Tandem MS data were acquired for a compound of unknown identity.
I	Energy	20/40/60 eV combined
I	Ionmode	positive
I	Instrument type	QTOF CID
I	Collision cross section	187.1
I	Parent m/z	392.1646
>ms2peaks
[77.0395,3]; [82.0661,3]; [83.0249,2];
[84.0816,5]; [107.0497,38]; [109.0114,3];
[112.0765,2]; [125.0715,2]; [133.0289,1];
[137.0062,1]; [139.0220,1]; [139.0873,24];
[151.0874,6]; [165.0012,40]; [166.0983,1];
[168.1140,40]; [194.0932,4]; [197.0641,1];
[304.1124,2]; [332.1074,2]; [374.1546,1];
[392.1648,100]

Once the [M+H]+ adduct is accounted for, M = 392.1646 - 1.0073 = 391.1573 Da.
Accurate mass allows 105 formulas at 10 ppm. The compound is C19H25N3O4S (+1.9 ppm, 9 rings plus double bonds).
Can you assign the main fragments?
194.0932 C9H12N3O2+, loss of C10H14O2S
168.1140 C8H14N3O+, loss of C11H12O3S
165.0012 C8H5O2S+, loss of C11H21N3O2
151.0874 C8H11N2O+, loss of C11H15NO3S
139.0873 C7H11N2O+, loss of C12H15NO3S
109.0114 C6H5S+, loss of C13H21N3O4
107.0497 C7H7O+, loss of C12H19N3O3S
84.0816 C5H10N+, loss of C14H16N2O4S; tetrahydropyridinium (piperidine type)
82.0661 C5H8N+, loss of C14H18N2O4S
Possible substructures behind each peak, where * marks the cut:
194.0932 *C(=O)N1CCCC(c2nc(C)no2)C1
168.1140 *N1CCCC(c2nc(C)no2)C1
151.0874 *CCCC(C*)c1nc(C)no1
84.0816 *C1CCCN(*)C1
Name: 1-[3-(3-methyl-1,2,4-oxadiazol-5-yl)piperidin-1-yl]-2-[4-(propane-2-sulfonyl)phenyl]ethan-1-one; Formula: C19H25N3O4S; SMILES: Cc1noc(C2CCCN(C(=O)Cc3ccc(S(=O)(=O)C(C)C)cc3)C2)n1
